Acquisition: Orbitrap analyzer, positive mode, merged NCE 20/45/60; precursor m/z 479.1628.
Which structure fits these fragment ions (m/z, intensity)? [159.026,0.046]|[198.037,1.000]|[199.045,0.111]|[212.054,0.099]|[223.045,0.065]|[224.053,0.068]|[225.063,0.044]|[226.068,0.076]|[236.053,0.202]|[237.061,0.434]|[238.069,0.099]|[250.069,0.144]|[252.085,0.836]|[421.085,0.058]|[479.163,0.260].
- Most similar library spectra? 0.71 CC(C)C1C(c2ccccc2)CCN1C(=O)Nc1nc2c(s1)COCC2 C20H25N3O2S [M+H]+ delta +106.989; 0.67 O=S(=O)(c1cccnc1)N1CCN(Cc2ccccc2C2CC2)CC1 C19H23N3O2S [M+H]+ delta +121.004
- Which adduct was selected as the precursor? [M]+
- Formula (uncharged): C30H27N2S2+
- Annotation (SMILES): CCN1C(=CC(C)=Cc2sc3ccc4ccccc4c3[n+]2CC)Sc2ccc3ccccc3c21
